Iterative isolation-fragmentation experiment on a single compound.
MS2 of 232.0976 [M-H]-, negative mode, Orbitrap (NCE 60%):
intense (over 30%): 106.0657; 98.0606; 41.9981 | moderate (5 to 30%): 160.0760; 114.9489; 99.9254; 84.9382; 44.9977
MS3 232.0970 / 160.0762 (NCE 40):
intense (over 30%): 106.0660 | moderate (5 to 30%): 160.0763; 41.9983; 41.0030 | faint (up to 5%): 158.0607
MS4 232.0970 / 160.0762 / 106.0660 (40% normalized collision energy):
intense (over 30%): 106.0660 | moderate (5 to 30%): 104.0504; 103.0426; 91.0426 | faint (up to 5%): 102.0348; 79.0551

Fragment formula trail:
C13H14NO3-, minus C3H4O2 gives C10H10NO-, minus C3H2O gives C7H8N-
formula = C13H15NO3
smiles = Cc1ccc(NC(=O)C2CCC2)cc1C(=O)O
